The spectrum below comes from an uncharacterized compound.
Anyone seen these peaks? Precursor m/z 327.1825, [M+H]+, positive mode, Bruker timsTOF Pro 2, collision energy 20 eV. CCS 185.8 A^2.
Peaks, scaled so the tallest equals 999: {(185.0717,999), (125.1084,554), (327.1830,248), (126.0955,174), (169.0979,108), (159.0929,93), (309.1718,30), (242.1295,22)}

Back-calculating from [M+H]+, 327.1825 - 1.0073 yields a neutral mass of 326.1752 Da.
Formula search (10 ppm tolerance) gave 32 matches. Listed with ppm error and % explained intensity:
C10H24ClFN8O +2.0 ppm, 87%
C9H24FN8O2P +2.6 ppm, 91%
C18H22N4O2 +2.9 ppm, 91%
C13H23ClN8 +5.5 ppm, 90%
C18H22N4O2 or C9H24FN8O2P? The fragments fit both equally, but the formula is C18H22N4O2 (+2.9 ppm, RDBE 10).
With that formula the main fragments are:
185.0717 C11H9N2O+, loss of C7H14N2O
169.0979 C8H13N2O2+, loss of C10H10N2
159.0929 C10H11N2+, loss of C8H12N2O2
125.1084 C7H13N2+, loss of C11H10N2O2
Rough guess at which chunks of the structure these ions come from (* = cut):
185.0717 *C(=O)c1cnn(-c2ccccc2C)c1
169.0979 *C(=O)NC(C)CN1CCCC1=O
159.0929 *c1cnn(-c2ccccc2C)c1
Verdict: 1-(2-methylphenyl)-N-[1-(2-oxopyrrolidin-1-yl)propan-2-yl]-1H-pyrazole-4-carboxamide, formula C18H22N4O2, SMILES Cc1ccccc1-n1cc(C(=O)NC(C)CN2CCCC2=O)cn1.
